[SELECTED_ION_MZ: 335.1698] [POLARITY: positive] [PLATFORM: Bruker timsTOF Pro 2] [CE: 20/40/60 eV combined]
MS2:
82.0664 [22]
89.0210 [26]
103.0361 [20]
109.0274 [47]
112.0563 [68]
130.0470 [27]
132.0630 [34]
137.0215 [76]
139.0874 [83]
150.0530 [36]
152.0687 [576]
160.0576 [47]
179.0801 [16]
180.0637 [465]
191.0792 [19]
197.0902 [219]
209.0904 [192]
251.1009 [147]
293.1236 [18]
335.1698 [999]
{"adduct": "[M+H]+", "formula": "C14H21F3N4O2", "smiles": "CC(C)c1noc(CCNC(=O)C2CN(C)CC2C(F)(F)F)n1"}
